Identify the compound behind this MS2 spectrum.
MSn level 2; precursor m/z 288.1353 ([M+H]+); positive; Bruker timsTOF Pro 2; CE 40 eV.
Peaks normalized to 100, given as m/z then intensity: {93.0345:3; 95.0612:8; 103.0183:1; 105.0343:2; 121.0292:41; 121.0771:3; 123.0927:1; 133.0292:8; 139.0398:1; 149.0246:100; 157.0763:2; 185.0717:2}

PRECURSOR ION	C15H18N3O3+
FRAGMENTS	149.0246 C8H5O3+, 133.0292 C8H5O2+, 121.0292 C7H5O2+, 95.0612 C5H7N2+
DIAGNOSTIC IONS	105.0343 = benzoyl
FORMULA	C15H17N3O3
RDBE	9
GROUPS	carboxylic acid; amide; benzene ring; pyrazole
SMILES	Cn1cc(CCCNC(=O)c2cccc(C(=O)O)c2)cn1
